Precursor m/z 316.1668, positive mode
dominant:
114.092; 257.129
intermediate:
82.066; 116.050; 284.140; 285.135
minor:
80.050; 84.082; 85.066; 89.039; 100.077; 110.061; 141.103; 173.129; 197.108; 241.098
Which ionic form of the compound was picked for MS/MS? [M+H]+. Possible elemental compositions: C17H21N3O3 (+3.9 ppm), C15H18FN7 (-4.0 ppm), C17H21F4N (-4.7 ppm), C17H24ClF2N (+9.5 ppm); 33 CHNOPSFCl formulas within 10 ppm. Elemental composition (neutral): C17H21N3O3. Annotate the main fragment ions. 284.140 C16H18N3O2+; 257.129 C15H17N2O2+; 114.092 C6H12NO+. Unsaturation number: 9. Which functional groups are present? amide; methoxy; nitrile; benzene ring; pyrrolidine. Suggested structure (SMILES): CNC(=O)C1(COC)CCCN1C(=O)Cc1ccc(C#N)cc1. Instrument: Bruker timsTOF Pro 2. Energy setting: 20/40/60 eV combined. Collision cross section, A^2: 177.0.
